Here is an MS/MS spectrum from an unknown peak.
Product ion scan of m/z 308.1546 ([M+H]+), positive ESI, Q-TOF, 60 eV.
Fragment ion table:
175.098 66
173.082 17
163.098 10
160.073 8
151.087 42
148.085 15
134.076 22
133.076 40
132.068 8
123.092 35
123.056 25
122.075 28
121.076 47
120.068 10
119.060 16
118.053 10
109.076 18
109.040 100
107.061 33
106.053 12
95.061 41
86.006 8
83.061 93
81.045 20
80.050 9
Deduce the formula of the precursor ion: C14H22N5OS+. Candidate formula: C14H21N5OS. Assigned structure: Cn1ccnc1C1OCCC1Nc1nc(C(C)(C)C)ns1.
